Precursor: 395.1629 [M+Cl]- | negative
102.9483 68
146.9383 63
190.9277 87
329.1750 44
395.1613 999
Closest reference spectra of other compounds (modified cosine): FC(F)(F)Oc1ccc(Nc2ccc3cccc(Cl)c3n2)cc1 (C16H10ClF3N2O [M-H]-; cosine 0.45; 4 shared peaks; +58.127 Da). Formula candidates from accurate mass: C21H28O5 (-0.5 ppm), C16H29ClN4O3 (+1.9 ppm), C22H32S2 (-2.9 ppm), C12H22F2N10O (-3.1 ppm), C14H25FN6O4 (+3.8 ppm); 26 CHNOPSFCl formulas within 5 ppm. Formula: C21H28O5. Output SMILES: CC12C=CC(=O)C=C1CCC1C2C(O)CC2(C)C1CCC2(O)C(=O)CO. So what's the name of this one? prednisolone. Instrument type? Orbitrap ID-X. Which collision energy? stepped or merged NCE 20/30/60.
